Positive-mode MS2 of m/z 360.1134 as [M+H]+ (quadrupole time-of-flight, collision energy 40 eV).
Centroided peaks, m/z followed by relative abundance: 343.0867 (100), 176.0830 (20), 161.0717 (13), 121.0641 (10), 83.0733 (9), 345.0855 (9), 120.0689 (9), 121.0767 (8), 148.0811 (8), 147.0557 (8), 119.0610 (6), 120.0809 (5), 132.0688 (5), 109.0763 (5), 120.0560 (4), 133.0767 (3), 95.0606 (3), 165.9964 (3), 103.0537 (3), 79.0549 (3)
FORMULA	C16H17N5O3S
GROUPS	amide; nitrile; sulfonamide; benzene ring; piperidine; pyrazole
SMILES	N#Cc1ccccc1S(=O)(=O)N1CCCC(c2cc(C(N)=O)[nH]n2)C1
